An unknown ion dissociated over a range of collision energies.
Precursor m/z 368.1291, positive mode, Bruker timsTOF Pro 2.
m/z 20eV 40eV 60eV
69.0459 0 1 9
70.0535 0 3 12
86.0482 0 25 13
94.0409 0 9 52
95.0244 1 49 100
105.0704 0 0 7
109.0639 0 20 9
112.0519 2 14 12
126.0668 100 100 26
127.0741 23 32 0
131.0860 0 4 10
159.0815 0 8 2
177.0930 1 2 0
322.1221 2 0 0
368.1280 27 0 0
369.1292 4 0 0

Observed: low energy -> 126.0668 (C5H8N3O+) base peak; high energy -> 95.0244 (C4H3N2O+) base peak.
Question: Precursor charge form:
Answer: [M+H]+
Question: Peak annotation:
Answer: 126.0668 C5H8N3O+; 112.0519 C4H6N3O+; 95.0244 C4H3N2O+; 94.0409 C4H4N3+; 70.0535 C3H6N2+
Question: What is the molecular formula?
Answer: C16H21N3O5S
Question: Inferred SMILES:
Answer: COc1nn(C)cc1NS(=O)(=O)c1c(C)cc(C)c(CC(=O)O)c1C
